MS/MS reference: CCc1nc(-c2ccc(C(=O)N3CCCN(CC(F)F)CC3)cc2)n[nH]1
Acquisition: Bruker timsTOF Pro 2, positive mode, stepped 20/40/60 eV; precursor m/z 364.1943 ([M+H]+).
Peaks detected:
90.034=4 C6H4N+ | 117.045=7 | 144.056=2 C8H6N3+ | 157.064=2 C11H9O+ | 172.087=40 C10H10N3+ | 200.083=100 C11H10N3O+ | 364.195=19 C18H24F2N5O+
